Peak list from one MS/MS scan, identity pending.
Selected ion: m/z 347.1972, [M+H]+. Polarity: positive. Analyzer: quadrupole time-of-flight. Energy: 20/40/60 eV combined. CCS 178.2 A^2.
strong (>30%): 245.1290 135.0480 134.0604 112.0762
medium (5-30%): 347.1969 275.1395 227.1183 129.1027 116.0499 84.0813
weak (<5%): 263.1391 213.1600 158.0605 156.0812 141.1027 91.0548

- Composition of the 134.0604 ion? C8H8NO+
- For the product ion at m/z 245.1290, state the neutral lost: C5H10O2
- Which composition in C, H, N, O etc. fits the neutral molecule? C19H26N2O4
- rdbe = 8
- Which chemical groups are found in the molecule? amide, lactam, benzene ring
- SMILES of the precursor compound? CC1NC(=O)CCC1NC(=O)c1ccccc1COC1CCOCC1
- Compound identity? N-(2-methyl-6-oxopiperidin-3-yl)-2-[(oxan-4-yloxy)methyl]benzamide
